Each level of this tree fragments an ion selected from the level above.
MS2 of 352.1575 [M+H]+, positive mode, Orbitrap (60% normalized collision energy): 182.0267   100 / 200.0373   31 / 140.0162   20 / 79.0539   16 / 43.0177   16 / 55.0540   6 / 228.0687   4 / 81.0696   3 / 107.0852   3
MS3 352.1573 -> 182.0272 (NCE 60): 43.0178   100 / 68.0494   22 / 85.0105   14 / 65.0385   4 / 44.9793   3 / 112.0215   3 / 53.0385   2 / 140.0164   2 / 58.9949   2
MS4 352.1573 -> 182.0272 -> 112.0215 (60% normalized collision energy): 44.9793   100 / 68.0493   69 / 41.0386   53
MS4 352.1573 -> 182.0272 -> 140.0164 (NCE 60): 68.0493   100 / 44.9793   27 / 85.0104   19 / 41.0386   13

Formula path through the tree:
C18H26NO4S+ -(C10H18O2)-> C8H8NO2S+ -(C2H2O)-> C6H6NOS+
Question: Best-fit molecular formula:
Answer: C18H25NO4S
Question: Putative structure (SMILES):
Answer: CCOC(=O)c1c(NC(=O)CCC2CCCC2)sc(C(C)=O)c1C
Question: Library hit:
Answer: ethyl 5-acetyl-2-[(3-cyclopentylpropanoyl)amino]-4-methyl-3-thiophenecarboxylate
